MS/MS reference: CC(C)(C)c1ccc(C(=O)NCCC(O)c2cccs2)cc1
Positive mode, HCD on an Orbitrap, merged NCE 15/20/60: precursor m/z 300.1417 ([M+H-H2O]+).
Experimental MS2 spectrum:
44.9791 13
79.0538 19
123.0261 100
146.0724 4
161.0959 68
190.1225 10
300.1417 25
